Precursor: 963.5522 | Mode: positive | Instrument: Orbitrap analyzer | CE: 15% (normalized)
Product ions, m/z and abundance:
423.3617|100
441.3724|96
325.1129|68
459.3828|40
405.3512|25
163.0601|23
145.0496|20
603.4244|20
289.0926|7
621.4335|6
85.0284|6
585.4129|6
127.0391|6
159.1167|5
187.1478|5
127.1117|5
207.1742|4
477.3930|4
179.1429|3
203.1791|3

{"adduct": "[M+H]+", "formula": "C48H82O19", "smiles": "CC(CCC(OC1OC(COC2OC(CO)C(O)C(O)C2O)C(O)C(O)C1O)C(C)(C)O)C1CCC2(C)C3CC=C4C(CCC(OC5OC(CO)C(O)C(O)C5O)C4(C)C)C3(C)C(O)CC12C", "name": "Mogroside III"}
